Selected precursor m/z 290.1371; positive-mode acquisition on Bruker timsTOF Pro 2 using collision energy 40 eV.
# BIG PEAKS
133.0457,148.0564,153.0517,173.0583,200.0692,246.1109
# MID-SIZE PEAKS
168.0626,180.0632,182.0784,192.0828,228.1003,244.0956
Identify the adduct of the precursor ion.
[M+H]+
Determine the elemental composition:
C14H18F3NO2
Enter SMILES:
OCCCN1CCOC(c2ccccc2C(F)(F)F)C1
